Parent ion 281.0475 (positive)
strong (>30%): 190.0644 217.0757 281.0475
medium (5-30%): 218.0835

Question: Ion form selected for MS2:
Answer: [M+H]+
Question: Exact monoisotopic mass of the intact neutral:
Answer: 280.0403
Question: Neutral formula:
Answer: C16H9ClN2O
Question: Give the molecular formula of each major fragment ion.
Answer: 218.0835 C15H10N2+; 217.0757 C15H9N2+
Question: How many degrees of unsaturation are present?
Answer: 13
Question: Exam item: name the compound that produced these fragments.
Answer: 6-chlorobenzo[a]phenazin-5-ol
Question: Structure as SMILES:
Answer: Oc1c(Cl)c2nc3ccccc3nc2c2ccccc12
Question: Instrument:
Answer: Orbitrap ID-X
Question: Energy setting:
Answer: NCE 60
